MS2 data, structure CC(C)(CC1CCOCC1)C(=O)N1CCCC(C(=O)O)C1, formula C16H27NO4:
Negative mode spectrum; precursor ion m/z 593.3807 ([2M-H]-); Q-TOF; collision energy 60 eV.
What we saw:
123.1169 | 3.5 (C9H15-); 154.1243 | 8.0 (C9H16NO-); 184.1341 | 6.6 (C10H18NO2-); 222.1852 | 5.6 (C14H24NO-); 252.1965 | 100.0 (C15H26NO2-); 296.1859 | 20.4 (C16H26NO4-)
Ion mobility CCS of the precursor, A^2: 245.9
